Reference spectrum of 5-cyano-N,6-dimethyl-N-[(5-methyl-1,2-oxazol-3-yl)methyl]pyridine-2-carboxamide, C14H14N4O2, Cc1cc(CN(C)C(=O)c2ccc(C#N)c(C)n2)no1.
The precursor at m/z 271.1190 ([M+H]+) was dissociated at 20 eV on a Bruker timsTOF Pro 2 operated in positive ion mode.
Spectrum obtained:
{117.0453 : 319; 135.0559 : 32; 145.0404 : 533; 158.0729 : 25; 163.0509 : 29; 188.0828 : 1000; 271.1198 : 276}
CCS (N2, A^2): 161.8
